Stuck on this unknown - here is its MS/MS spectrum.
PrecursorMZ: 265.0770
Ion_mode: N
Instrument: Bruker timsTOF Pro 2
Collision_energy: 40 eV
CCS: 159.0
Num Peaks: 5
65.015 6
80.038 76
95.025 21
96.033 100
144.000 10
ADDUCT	[M-H]-
FORMULA	C11H14N4O2S
SMILES	Cc1cccc(N(C)S(=O)(=O)c2cnc(C)[nH]2)n1
NAME	N,2-dimethyl-N-(6-methylpyridin-2-yl)-1H-imidazole-5-sulfonamide
